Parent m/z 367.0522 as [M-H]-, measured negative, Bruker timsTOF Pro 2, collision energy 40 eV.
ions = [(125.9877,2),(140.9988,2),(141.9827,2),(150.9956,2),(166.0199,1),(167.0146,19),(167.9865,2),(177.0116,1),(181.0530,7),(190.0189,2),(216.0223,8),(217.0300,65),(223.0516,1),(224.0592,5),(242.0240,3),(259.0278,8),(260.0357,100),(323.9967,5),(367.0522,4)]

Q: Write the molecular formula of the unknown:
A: C16H17ClN2O4S
Q: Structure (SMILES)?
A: CCCOc1cc(S(=O)(=O)Nc2ccccc2C(N)=O)ccc1Cl
